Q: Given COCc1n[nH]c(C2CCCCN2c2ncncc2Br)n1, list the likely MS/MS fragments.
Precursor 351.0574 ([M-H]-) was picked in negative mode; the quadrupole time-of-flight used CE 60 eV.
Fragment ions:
No.|mass/charge|RelativeIntensity (%)|ion
1|171.949|8.6|
2|92.024|100.0|C4H2N3-
3|78.918|61.6|Br-
CCS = 184.3
